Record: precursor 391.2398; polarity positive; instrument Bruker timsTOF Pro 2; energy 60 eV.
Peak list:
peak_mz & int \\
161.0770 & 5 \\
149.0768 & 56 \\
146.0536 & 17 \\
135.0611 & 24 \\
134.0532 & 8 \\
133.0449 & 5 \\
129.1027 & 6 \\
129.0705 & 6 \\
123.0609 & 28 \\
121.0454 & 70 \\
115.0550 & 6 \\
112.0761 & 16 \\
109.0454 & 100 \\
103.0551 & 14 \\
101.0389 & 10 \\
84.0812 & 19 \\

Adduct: [M+H]+
Formula: C22H31FN2O3
Smiles: CC(C)(C)C(=O)N1CCCC(C(=O)NC2(c3ccc(F)cc3)CCOCC2)C1
